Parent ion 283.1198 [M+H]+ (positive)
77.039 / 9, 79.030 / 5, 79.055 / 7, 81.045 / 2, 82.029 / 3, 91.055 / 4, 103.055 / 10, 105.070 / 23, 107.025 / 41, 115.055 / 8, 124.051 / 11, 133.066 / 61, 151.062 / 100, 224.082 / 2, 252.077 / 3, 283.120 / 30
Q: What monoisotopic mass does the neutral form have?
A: 282.1117
Q: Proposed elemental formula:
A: C15H14N4O2
Q: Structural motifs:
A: alcohol; benzene ring; pyrimidine
Q: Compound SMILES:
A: Cc1noc2ncnc(NC3c4ccccc4CC3O)c12
Q: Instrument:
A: Bruker timsTOF Pro 2
Q: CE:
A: 20/40/60 eV combined
Q: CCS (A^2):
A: 164.4
